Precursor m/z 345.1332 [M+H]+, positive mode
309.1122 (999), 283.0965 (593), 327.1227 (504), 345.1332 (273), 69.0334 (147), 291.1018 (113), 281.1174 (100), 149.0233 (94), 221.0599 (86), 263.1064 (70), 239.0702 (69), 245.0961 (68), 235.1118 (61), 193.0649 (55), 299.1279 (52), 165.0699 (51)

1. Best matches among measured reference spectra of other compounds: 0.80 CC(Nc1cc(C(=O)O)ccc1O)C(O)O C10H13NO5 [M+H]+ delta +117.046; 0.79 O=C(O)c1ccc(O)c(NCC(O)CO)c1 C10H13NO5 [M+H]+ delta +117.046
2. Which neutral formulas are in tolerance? C19H20O6 (-0.2 ppm), C10H22F2N6OS2 (-1.6 ppm), C12H20N6O4S (-2.2 ppm); 40 CHNOPSFCl formulas within 5 ppm
3. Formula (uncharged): C19H20O6
4. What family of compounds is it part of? Tetralins
5. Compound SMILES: CC1CC(=O)C2=C(C1)CC(O)C1(O)C2C(=O)c2cccc(O)c2C1O
6. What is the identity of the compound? Elmycin A
7. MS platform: Orbitrap ID-X
8. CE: merged NCE 15/20/60
